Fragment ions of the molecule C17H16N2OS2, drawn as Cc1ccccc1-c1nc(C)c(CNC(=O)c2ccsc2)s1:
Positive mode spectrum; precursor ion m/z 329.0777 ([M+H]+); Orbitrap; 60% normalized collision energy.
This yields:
strong (>30%): 202.069 [C12H12NS+] 190.068 [C11H12NS+] 135.026 110.990 [C5H3OS+]
medium (5-30%): 168.081 161.042 159.026 [C10H7S+] 128.062 118.065 91.054 [C7H7+] 85.011 [C4H5S+] 73.011
